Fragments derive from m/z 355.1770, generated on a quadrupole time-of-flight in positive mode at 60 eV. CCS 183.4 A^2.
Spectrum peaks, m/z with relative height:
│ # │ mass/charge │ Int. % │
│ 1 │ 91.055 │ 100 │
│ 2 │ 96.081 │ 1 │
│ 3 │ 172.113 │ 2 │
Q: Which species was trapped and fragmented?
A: [M+H]+
Q: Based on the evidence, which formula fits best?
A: C19H22N4O3
Q: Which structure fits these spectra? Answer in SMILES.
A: Cc1ocnc1-c1noc(CC2(O)CCCN(Cc3ccccc3)C2)n1
Q: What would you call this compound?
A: 1-benzyl-3-{[3-(5-methyl-1,3-oxazol-4-yl)-1,2,4-oxadiazol-5-yl]methyl}piperidin-3-ol
